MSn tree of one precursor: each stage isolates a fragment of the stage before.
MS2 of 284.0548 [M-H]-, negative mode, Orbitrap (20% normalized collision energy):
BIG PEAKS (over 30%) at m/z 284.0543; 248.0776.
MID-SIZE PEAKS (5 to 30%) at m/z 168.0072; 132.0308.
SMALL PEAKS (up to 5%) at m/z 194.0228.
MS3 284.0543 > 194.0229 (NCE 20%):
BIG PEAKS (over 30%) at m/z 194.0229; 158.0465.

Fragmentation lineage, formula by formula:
C10H11ClN5O3- -(C3H6O3)-> C7H5ClN5-
1. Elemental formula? C10H12ClN5O3
2. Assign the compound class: Purine 2-deoxyribonucleosides
3. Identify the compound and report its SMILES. Nc1nc(Cl)nc2c1ncn2C1CC(O)C(CO)O1
4. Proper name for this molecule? Cladribine
